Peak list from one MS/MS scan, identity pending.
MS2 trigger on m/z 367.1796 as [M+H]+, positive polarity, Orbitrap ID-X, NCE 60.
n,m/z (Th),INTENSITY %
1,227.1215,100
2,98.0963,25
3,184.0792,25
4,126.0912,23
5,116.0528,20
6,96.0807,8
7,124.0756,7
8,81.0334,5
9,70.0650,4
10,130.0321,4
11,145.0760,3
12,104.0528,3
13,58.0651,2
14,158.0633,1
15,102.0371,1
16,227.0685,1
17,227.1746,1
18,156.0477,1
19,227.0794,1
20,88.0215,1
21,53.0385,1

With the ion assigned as [M+H]+, the free molecule has mass 367.1796 - 1.0073 = 366.1723.
Formula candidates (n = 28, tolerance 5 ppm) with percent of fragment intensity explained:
C17H26N4O3S -0.7 ppm, 99%
C12H27ClN8OS +1.7 ppm, 98%
C11H27N8O2PS +2.2 ppm, 98%
Result: C17H26N4O3S (-0.7 ppm, RDBE 7). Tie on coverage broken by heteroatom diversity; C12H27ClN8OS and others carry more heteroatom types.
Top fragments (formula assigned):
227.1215 C11H19N2OS+, loss of C6H8N2O2
184.0792 C9H14NOS+, loss of C8H13N3O2
126.0912 C7H12NO+, loss of C10H15N3O2S
124.0756 C7H10NO+, loss of C10H17N3O2S
116.0528 C5H10NS+, loss of C12H17N3O3
98.0963 C6H12N+, loss of C11H15N3O3S
96.0807 C6H10N+, loss of C11H17N3O3S
81.0334 C5H5O+, loss of C12H22N4O2S
70.0650 C4H8N+, loss of C13H19N3O3S
Give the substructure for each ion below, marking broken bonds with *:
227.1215 *CN1CCCC(C(=O)N2CCSCC2)C1
126.0912 *CN1CCCC(C(*)=O)C1
124.0756 *CN1CCCC(C(*)=O)C1
98.0963 *CN1CCCC(*)C1
Hence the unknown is O=C(C1CCCN(Cc2nnc(C3CCOC3)o2)C1)N1CCSCC1, corresponding to C17H26N4O3S.
